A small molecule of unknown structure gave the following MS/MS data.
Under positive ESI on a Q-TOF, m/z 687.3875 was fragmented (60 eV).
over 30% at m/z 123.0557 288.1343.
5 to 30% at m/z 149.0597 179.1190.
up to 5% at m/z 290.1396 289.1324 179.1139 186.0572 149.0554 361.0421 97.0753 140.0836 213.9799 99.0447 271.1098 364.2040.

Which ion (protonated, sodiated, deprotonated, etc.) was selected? [2M+H]+
Mass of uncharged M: 343.1896
The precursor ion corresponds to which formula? C38H51N6O6+
Main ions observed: 288.1343 C15H18N3O3+, 149.0597 C9H9O2+, 123.0557 C6H7N2O+
What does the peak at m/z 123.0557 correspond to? C6H7N2O+
Neutral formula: C19H25N3O3
What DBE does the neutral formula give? 9
Moieties: amide; benzene ring; pyrazole
Assigned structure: c12ccc(CCNC(=O)c3cnn(C(C)(C)C)c3CC)cc1OCO2
Name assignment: N-[2-(1,3-dioxaindan-5-yl)ethyl]-1-tert-butyl-5-ethyl-1H-pyrazole-4-carboxamide
